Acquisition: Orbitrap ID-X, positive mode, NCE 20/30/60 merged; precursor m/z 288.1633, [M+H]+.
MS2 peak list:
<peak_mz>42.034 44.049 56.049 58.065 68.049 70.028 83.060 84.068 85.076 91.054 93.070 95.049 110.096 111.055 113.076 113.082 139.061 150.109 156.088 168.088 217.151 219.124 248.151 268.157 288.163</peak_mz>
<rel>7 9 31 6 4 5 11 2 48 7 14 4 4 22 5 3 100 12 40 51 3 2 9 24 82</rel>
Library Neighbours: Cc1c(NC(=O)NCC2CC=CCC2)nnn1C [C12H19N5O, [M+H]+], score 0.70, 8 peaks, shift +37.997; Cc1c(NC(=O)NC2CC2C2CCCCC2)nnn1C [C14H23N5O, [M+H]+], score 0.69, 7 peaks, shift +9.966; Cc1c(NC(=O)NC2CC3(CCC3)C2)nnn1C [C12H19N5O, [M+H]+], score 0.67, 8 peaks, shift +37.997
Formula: C12H19F2N5O
Smiles: Cc1c(NC(=O)NCC2CCCCC2(F)F)nnn1C
